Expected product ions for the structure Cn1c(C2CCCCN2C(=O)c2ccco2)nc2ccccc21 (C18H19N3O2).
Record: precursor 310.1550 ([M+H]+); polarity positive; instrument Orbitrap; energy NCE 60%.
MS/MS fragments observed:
[199.1230]=7 (C13H15N2+)
[178.0861]=3 (C10H12NO2+)
[171.0915]=3 (C11H11N2+)
[170.0837]=3 (C11H10N2+)
[157.0757]=2 (C10H9N2+)
[145.0758]=2 (C9H9N2+)
[133.0757]=12 (C8H9N2+)
[95.0124]=100 (C5H3O2+)
